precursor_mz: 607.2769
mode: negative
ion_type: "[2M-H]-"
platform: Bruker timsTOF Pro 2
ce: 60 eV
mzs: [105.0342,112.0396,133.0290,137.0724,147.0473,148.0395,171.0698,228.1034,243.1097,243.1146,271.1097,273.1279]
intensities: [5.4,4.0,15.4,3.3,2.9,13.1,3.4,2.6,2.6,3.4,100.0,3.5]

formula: C16H20N2O4
precursor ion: C32H39N4O8-
fragments: 271.1097 C15H15N2O3-, 148.0395 C8H6NO2-, 133.0290 C8H5O2-
smiles: COC(C(=O)N1C2CCC1CC(=O)NC2)c1ccc(O)cc1
